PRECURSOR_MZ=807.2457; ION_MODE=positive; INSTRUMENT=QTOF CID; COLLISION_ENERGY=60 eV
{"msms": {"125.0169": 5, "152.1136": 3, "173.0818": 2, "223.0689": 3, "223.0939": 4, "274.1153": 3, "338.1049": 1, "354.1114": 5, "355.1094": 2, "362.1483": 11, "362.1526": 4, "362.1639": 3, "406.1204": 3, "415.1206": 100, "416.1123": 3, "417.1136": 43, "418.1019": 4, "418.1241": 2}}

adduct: [2M+Na]+
formula: C23H21ClN2O2
fragments: 125.0169 C7H6Cl+
diagnostic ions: 125.0169 = chlorobenzyl
rdbe: 14
smiles: Clc1ccccc1Cn1cc(C(=O)NCC2(c3ccccc3)CC2)ccc1=O
